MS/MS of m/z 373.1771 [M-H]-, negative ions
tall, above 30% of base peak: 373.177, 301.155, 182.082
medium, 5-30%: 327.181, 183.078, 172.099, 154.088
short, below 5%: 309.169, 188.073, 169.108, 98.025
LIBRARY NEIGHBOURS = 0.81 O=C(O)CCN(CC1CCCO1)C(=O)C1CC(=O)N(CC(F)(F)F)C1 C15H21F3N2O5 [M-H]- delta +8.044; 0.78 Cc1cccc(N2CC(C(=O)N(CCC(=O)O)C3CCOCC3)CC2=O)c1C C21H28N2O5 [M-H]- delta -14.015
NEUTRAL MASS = 374.1842
CANDIDATE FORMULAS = C20H26N2O5 (+0.5 ppm), C18H23FN6O2 (-6.1 ppm), C23H28F2S (-9.6 ppm); 74 CHNOPSFCl formulas within 10 ppm
FORMULA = C20H26N2O5
FRAGMENTS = 301.155 C17H21N2O3-; 182.082 C9H12NO3-; 172.099 C8H14NO3-
SMILES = O=C(O)CCN(C(=O)C1CC(=O)N(Cc2ccccc2)C1)C1CCOCC1
INSTRUMENT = Bruker timsTOF Pro 2
COLLISION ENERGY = stepped 20/40/60 eV
CCS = 203.5
